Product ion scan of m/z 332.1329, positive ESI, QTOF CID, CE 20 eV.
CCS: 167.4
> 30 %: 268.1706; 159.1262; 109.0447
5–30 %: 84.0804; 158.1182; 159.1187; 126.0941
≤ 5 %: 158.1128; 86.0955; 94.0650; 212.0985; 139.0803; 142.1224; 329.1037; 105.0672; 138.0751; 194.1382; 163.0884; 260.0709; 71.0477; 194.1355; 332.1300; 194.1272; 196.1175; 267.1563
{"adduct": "[M+H]+", "neutral_mass": "331.1254", "precursor_ion": "C15H23FNO4S+", "fragments": "159.1262 C8H17NO2+, 109.0447 C7H6F+, 84.0804 C5H10N+", "diagnostic_ions": "109.0447 = fluorobenzyl", "formula": "C15H22FNO4S", "rdbe": "5", "groups": "methoxy, sulfonamide, benzene ring, morpholine, aryl fluoride", "smiles": "Fc1cccc(CS(=O)(=O)N2CC(COC)OC(C)(C)C2)c1"}
